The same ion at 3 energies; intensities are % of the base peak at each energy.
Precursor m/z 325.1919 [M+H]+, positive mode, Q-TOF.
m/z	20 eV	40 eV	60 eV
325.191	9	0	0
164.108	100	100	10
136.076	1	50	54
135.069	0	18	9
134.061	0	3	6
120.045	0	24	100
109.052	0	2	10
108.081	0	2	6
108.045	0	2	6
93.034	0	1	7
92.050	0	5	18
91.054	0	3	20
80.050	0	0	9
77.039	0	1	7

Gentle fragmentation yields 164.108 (C10H14NO+) as the main ion, while stronger fragmentation makes 120.045 (C7H6NO+) the main ion.
1. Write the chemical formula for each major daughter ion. 164.108 C10H14NO+, 136.076 C8H10NO+, 135.069 C8H9NO+, 120.045 C7H6NO+, 92.050 C6H6N+, 91.054 C7H7+
2. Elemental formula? C20H24N2O2
3. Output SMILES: CCOc1ccccc1NC(C)C(=O)N1CCc2ccccc2C1
4. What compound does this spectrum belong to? 2-[(2-ethoxyphenyl)amino]-1-(1,2,3,4-tetrahydroisoquinolin-2-yl)propan-1-one
